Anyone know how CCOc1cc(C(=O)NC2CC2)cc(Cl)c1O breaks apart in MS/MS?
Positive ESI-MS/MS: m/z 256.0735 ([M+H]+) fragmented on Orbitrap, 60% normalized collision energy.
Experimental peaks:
ABUNDANT, >30%: [79.0175,107.0125 [C6H3O2+],114.9943 [C5H4ClO+],125.0231,160.9999,170.9843 [C7H4ClO3+],170.9963]
LESS ABUNDANT, 5-30%: [51.0227,86.9993,140.9737 [C6H2ClO2+],142.9893 [C6H4ClO2+]]
LOW ABUNDANCE, <5%: [58.0649 [C3H8N+]]
